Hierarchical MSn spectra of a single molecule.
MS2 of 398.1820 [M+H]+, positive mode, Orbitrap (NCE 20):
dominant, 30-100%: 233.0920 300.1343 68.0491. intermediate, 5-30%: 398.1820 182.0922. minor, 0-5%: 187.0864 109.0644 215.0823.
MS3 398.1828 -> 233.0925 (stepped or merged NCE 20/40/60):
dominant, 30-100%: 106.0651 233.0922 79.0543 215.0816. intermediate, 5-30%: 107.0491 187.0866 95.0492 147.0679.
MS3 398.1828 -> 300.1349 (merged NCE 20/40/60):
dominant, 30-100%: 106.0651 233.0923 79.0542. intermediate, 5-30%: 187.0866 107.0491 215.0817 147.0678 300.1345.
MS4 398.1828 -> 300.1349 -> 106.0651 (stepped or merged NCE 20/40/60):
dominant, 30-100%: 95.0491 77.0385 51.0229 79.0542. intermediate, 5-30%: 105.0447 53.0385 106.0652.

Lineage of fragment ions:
C20H24N5O4+ -(C4H6N2O)-> C16H18N3O3+ -(C9H10N2O3)-> C7H8N+
Question: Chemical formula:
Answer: C20H23N5O4
Question: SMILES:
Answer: CCc1nnc(C2CC(O)CN2C(=O)C2=NN(c3cccc(C)c3)C(=O)CC2)o1
